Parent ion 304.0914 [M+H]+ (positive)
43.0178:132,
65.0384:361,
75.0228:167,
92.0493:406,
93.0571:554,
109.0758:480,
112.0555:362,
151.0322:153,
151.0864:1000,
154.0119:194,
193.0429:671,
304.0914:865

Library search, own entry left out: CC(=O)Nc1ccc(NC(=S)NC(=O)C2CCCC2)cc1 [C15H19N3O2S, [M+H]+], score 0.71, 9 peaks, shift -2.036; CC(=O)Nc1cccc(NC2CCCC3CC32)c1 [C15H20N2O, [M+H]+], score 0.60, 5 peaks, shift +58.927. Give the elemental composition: C15H14FN3OS. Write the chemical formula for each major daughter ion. 193.0429 C9H9N2OS+, 154.0119 C7H5FNS+, 151.0864 C8H11N2O+, 112.0555 C6H7FN+, 109.0758 C6H9N2+, 93.0571 C6H7N+, 92.0493 C6H6N+, 75.0228 C6H3+. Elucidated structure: CC(=O)Nc1ccc(NC(=S)Nc2ccc(F)cc2)cc1. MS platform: Orbitrap ID-X, MSn scans merged into one pseudo-MS2. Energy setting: stepped or merged NCE 20/30/40/60.
